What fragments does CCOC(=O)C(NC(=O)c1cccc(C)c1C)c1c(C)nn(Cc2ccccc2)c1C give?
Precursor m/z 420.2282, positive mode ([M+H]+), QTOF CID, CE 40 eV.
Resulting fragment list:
91.055 100 C7H7+
105.070 4 C8H9+
133.065 21 C9H9O+
181.098 5 C9H13N2O2+
187.123 11 C12H15N2+
199.124 4 C13H15N2+
271.145 10 C16H19N2O2+
283.132 7
